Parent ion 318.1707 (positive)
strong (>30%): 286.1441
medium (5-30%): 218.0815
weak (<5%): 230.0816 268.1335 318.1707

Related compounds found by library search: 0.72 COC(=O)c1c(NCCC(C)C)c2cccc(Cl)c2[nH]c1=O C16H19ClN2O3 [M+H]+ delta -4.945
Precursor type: [M+H]+
Give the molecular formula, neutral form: C18H23NO4
Ion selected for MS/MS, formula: C18H24NO4+
Assign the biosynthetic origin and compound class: Alkaloids > Anthranilic acid alkaloids > Quinoline alkaloids
Which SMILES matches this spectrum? COc1c2c(nc3occc13)C(CC=C(C)C)(OC)C(O)CC2
What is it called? Haplophyllidine
What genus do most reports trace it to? Haplophyllum
MS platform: Orbitrap ID-X
Energy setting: 15% (normalized)
